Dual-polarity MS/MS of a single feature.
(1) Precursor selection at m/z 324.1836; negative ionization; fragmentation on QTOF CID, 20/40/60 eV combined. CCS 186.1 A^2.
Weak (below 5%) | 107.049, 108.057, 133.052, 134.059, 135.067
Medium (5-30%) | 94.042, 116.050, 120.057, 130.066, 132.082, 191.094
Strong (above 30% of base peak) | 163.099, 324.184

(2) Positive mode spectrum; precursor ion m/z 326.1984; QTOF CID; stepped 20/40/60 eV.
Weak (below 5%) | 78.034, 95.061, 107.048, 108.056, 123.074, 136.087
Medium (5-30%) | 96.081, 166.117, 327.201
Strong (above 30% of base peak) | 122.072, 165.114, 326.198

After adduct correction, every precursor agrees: 325.1909 from 324.1836 as [M-H]-; 325.1911 from 326.1984 as [M+H]+.
What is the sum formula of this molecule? C18H23N5O
MS2 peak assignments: from the [M+H]+ precursor, 165.114 C8H13N4+; 122.072 C6H8N3+; 96.081 C6H10N+
Any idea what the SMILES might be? CC1Cc2ccccc2N1C(=O)CN1CCC(c2nnc[nH]2)CC1
Known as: 1-(2-methyl-2,3-dihydro-1H-indol-1-yl)-2-[4-(4H-1,2,4-triazol-3-yl)piperidin-1-yl]ethan-1-one
